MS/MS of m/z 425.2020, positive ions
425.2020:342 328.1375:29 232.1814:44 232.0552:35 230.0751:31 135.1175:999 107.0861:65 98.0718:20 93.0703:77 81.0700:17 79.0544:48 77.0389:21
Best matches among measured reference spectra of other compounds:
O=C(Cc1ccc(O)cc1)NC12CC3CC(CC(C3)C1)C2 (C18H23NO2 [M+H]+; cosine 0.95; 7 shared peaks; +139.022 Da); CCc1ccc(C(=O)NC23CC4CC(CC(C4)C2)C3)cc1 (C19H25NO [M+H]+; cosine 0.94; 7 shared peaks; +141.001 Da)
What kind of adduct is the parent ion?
[M+H]+
What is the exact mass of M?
424.1933
Possible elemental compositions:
C23H28N4O2S (+3.4 ppm), C16H28F3N6O2P (-3.8 ppm), C19H32Cl2F2N4 (-5.9 ppm); 133 CHNOPSFCl formulas within 10 ppm
What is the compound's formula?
C23H28N4O2S
Formula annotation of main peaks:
232.0552 C11H10N3OS+; 230.0751 C12H12N3S+; 135.1175 C10H15+; 107.0861 C8H11+; 93.0703 C7H9+; 79.0544 C6H7+
Structure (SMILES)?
Cn1ccc(NC(=O)c2ccccc2SCC(=O)NC23CC4CC(CC(C4)C2)C3)n1
Which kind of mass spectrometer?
Bruker timsTOF Pro 2
Which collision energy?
20/40/60 eV combined
CCS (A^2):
205.6
